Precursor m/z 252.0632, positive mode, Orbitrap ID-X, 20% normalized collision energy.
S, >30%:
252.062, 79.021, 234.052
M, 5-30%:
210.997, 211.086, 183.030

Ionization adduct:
[M+Na]+
Which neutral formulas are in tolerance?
C13H11NO3 (+0.4 ppm), C11H13F2NS (+1.3 ppm), C6H11N7OS (-2.6 ppm), C7H17Cl2N3O (-3.9 ppm), C7H12N5O2P (+4.9 ppm); 10 CHNOPSFCl formulas within 5 ppm
State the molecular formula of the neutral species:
C13H11NO3
Identify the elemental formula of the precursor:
C13H11NNaO3+
Exercise: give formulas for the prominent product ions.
234.052 C13H9NNaO2+
What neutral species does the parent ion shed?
H2O (water) to 234.052
Structure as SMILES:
Cc1cccc(-c2ccc(C(=O)O)c(=O)[nH]2)c1
